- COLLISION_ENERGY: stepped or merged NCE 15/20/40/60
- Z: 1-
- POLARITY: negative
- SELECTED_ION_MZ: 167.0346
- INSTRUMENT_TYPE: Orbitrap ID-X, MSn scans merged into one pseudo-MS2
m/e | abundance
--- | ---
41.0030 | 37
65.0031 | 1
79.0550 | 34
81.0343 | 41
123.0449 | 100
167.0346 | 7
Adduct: [M-H]-
Formula: C8H8O4
Fragments: 123.0449 C7H7O2-, 81.0343 C5H5O-, 79.0550 C6H7-
Neutral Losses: CO2 (carbon dioxide) to 123.0449
Smiles: c1(=O)cc(C)c(C(=O)O)c(C)o1
Name: 4,6-dimethyl-2-oxo-2H-pyran-5-carboxylic acid
